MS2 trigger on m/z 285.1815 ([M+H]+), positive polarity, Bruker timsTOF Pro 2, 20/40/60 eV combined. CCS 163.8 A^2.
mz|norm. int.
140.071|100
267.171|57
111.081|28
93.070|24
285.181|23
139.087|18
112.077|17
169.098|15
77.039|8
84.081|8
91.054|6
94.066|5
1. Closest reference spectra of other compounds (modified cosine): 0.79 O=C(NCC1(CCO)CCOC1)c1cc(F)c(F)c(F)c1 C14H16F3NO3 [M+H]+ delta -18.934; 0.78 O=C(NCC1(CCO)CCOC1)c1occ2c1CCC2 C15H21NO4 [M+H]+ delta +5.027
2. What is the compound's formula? C14H24N2O4
3. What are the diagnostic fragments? 84.081 = tetrahydropyridinium (piperidine type)
4. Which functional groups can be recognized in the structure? carboxylic acid; amide; lactam
5. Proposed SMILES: CC(C)CC(CNC(=O)C1CCN(C)C(=O)C1)C(=O)O
